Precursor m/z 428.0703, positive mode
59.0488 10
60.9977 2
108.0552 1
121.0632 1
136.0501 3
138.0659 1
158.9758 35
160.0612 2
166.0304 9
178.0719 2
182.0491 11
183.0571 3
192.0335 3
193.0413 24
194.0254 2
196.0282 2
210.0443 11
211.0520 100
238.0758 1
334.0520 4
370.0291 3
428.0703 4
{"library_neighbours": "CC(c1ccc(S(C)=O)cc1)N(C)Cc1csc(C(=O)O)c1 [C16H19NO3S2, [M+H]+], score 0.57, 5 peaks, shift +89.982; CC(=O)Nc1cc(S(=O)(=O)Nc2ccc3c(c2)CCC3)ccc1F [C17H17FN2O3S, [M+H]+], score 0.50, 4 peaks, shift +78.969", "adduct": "[M+H]+", "formula": "C17H19Cl2N5O2S", "precursor_ion": "C17H20Cl2N5O2S+", "fragments": "210.0443 C7H8N5OS+; 182.0491 C6H8N5S+; 158.9758 C7H5Cl2+", "groups": "methoxy; thioether; benzene ring; pyrazole; aryl chloride", "smiles": "COCCn1c(SCc2ccc(Cl)cc2Cl)nnc1-c1cn(C)nc1OC", "instrument": "Orbitrap ID-X", "collision_energy": "NCE 45%"}
